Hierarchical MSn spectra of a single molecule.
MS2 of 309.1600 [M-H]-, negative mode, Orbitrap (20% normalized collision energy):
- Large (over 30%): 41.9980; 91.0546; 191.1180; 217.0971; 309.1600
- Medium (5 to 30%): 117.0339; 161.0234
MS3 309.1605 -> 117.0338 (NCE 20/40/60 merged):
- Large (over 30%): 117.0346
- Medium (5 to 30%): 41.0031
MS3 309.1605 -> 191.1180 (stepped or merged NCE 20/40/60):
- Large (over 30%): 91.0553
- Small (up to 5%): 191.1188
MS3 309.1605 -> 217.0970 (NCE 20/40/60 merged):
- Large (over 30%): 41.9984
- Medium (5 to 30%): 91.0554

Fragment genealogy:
C19H21N2O2- -(C11H16N2O)-> C8H5O-
C19H21N2O2- -(C8H6O)-> C11H15N2O-
C19H21N2O2- -(C7H8)-> C12H13N2O2-
Q: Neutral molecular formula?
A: C19H22N2O2
Q: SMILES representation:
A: O=C(Cc1ccccc1)NCCCNC(=O)Cc1ccccc1
Q: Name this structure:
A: N,N'-propane-1,3-diylbis(2-phenylacetamide)
